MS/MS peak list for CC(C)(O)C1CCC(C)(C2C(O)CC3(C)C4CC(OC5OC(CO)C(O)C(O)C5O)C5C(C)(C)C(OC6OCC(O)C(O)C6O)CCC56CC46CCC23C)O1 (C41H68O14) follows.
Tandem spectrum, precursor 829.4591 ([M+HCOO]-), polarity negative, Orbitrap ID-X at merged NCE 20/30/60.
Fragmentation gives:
pk 89.024 100
pk 101.024 98
pk 119.034 78
pk 161.045 68
pk 113.024 53
pk 829.455 53
pk 71.013 49
